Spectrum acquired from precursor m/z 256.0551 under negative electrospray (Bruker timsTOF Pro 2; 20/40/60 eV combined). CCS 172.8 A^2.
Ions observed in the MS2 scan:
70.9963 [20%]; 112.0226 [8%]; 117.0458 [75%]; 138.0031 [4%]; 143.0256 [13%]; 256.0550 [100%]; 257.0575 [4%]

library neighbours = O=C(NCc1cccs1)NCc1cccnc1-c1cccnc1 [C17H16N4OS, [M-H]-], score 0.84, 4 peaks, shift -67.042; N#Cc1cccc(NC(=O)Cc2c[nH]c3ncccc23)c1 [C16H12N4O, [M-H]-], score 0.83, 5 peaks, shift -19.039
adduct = [M-H]-
formula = C13H11N3OS
fragments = 143.0256 C8H3N2O-, 138.0031 C6H4NOS-, 117.0458 C7H5N2-, 112.0226 C5H6NS-
smiles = Cc1nc(CC(=O)Nc2ccc(C#N)cc2)cs1
